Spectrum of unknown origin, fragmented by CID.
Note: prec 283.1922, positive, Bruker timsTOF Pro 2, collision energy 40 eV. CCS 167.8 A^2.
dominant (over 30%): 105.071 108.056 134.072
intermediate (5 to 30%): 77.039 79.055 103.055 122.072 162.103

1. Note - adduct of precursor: [M+H]+
2. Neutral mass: 282.1844
3. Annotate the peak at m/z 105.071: C8H9+
4. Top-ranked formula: C17H22N4
5. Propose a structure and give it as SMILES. Cc1ccccc1CNC1CCN(c2ncccn2)CC1
